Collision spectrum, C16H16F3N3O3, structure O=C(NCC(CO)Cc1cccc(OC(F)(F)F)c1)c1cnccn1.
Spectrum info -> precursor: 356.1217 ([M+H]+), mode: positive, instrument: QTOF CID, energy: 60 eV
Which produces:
idx	Peak m/z	Relative intensity	Ion
1	200.0453	142
2	175.0374	1000	C8H6F3O+
3	129.0702	328	C10H9+
4	128.0628	591
5	127.0548	259
6	109.0459	776
7	107.0249	298
8	79.0299	727
